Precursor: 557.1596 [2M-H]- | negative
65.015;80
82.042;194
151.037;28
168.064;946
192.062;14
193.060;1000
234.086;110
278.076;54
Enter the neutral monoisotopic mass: 279.0831
State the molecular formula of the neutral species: C10H12F3N3O3
Annotated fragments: 278.076 C10H11F3N3O3-, 234.086 C9H11F3N3O-, 168.064 C6H9F3NO-
Structure, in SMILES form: OC(=O)c1cc(NC(=O)CC(C)(C)C(F)(F)F)n[nH]1
MS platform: Bruker timsTOF Pro 2
Which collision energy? 60 eV
Collision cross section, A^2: 230.8
